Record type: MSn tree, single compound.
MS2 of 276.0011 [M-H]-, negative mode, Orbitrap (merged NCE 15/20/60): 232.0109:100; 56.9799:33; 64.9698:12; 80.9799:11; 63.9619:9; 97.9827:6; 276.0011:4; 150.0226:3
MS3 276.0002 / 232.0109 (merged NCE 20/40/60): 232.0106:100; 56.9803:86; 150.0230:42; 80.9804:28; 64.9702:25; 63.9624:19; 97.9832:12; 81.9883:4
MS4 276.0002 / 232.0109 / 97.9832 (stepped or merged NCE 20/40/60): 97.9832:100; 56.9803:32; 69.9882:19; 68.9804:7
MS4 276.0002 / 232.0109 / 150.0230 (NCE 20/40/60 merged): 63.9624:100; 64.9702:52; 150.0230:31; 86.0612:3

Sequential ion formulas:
C9H10NO5S2-, minus CO2 gives C8H10NO3S2-, minus C4H8NO2S gives C4H2OS-
C9H10NO5S2-, minus CO2 gives C8H10NO3S2-, minus C4H2S gives C4H8NO3S-
FORMULA: C9H11NO5S2
SMILES: O=C(O)c1ccc(S(=O)(=O)N2CCOCC2)s1
